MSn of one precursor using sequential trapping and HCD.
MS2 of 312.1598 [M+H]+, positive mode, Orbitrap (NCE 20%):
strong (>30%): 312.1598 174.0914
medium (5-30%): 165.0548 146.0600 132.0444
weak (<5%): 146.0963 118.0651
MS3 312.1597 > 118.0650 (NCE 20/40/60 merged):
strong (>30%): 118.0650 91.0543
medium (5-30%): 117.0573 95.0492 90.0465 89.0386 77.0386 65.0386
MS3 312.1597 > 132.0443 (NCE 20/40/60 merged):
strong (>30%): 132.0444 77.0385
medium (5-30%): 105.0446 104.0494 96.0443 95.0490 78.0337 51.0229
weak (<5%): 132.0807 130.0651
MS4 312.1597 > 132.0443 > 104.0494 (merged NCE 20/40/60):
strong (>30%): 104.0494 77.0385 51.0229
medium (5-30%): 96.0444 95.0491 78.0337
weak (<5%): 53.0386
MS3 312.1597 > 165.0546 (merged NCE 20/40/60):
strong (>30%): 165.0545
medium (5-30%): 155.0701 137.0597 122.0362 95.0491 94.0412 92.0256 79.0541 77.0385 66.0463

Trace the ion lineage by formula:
C19H22NO3+ -(C11H14O3)-> C8H8N+
C19H22NO3+ -(C11H16O2)-> C8H6NO+ -(CO)-> C7H6N+
C19H22NO3+ -(C10H13N)-> C9H9O3+
1. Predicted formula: C19H21NO3
2. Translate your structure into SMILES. c1(OC)ccc(C(=O)N2CCCCc3ccccc32)cc1OC
